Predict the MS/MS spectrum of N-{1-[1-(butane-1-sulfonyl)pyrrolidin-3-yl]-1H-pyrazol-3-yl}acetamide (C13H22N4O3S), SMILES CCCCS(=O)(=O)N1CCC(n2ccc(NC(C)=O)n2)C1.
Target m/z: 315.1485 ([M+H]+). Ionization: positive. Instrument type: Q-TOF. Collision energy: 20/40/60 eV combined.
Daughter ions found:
High: 273.139 [C11H21N4O2S+]
Mid: 68.050 [C4H6N+], 70.065 [C4H8N+], 84.056 [C3H6N3+], 108.056 [C5H6N3+], 134.072 [C7H8N3+], 297.138 [C13H21N4O2S+], 315.149 [C13H23N4O3S+]
Low: 69.057 [C4H7N+], 116.017 [C4H6NOS+], 126.067 [C5H8N3O+]
Ion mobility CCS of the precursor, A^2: 171.2
